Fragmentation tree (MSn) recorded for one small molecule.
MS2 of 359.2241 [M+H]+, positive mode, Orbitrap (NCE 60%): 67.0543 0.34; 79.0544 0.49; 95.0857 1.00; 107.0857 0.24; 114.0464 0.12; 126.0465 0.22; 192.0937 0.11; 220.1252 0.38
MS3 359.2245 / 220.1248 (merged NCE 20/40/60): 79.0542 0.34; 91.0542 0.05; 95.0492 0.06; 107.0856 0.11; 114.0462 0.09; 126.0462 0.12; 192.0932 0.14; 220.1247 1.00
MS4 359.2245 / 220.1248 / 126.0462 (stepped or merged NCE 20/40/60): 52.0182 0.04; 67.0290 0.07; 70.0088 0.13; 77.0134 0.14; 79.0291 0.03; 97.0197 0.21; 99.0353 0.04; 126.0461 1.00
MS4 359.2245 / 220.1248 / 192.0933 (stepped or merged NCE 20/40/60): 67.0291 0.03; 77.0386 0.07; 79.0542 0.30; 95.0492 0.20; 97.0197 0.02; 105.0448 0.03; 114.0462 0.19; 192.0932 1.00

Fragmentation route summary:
C20H28FN4O+, minus C8H13NO gives C12H15FN3+, minus C7H10 gives C5H5FN3+
C20H28FN4O+, minus C8H13NO gives C12H15FN3+, minus C2H4 gives C10H11FN3+
FORMULA	C20H27FN4O
SMILES	C1CCC2CC(C(=O)NC34CCCC3N(c3cc(F)ncn3)CCC4)C12
